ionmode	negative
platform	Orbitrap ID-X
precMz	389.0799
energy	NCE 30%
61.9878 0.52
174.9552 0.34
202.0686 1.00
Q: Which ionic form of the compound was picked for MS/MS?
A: [M-H]-
Q: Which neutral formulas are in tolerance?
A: C19H19FN2O2S2 (-0.1 ppm), C17H20ClFO7 (-2.5 ppm), C10H19F5N2O6S (-3.1 ppm); 98 CHNOPSFCl formulas within 5 ppm
Q: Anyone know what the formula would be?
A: C19H19FN2O2S2
Q: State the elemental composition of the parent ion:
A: C19H18FN2O2S2-
Q: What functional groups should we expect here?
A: sulfonamide, benzene ring, thiazole, aryl fluoride
Q: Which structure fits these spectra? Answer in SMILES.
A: Cc1cccc(-c2nc(C)c(CCNS(=O)(=O)c3ccccc3F)s2)c1
